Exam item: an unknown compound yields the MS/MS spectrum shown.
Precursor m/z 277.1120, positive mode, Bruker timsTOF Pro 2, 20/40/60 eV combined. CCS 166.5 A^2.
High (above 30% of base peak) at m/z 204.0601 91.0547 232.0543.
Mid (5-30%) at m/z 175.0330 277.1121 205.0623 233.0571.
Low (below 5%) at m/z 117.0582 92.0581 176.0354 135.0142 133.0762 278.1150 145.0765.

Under [M+H]+, neutral M equals 277.1120 - 1.0073 = 276.1047 Da.
Elemental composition C13H16N4OS (+0.9 ppm, RDBE 8), picked from 25 formulas within 10 ppm.
Fragment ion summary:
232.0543 C11H10N3OS+, loss of dimethylamine or ethylamine (C2H7N)
204.0601 C10H10N3S+, loss of C3H7NO
175.0330 C9H7N2S+, loss of C4H10N2O
91.0547 C7H7+, loss of C6H10N4OS; benzyl/tropylium
For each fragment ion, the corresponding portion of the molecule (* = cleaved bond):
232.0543 *C(=O)CNc1nnc(Cc2ccccc2)s1
204.0601 *CNc1nnc(Cc2ccccc2)s1
175.0330 *c1nnc(Cc2ccccc2)s1
91.0547 *Cc1ccccc1
Match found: C13H16N4OS / CCNC(=O)CNc1nnc(Cc2ccccc2)s1
